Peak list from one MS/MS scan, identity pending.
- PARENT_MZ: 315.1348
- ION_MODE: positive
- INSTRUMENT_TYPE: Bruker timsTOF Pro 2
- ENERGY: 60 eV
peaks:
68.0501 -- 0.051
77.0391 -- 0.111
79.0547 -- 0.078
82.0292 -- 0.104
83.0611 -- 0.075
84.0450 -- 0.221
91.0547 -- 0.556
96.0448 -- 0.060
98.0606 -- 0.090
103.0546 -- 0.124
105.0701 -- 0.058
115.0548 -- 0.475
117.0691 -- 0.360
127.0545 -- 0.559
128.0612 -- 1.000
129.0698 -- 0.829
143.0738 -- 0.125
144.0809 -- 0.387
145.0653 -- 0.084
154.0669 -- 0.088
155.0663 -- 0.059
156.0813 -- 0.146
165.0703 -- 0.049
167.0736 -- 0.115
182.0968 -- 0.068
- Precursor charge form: [M+H]+
- Which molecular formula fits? C17H18N2O4
- Write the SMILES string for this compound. Cc1nc(C)c(C(=O)N2CC(C(=O)O)C(c3ccccc3)C2)o1
